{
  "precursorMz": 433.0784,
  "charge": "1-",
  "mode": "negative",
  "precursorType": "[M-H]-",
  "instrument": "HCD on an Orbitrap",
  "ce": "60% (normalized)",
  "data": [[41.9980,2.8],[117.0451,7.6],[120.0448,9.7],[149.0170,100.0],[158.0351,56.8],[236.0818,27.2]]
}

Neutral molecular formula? C22H18N4O2S2. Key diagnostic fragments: 41.9980 = cyanate. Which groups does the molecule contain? amide, aniline nitrogen, benzene ring. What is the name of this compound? N-[[2-(benzoylcarbamothioylamino)phenyl]carbamothioyl]benzamide. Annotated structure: O=C(NC(=S)Nc1ccccc1NC(=S)NC(=O)c1ccccc1)c1ccccc1.
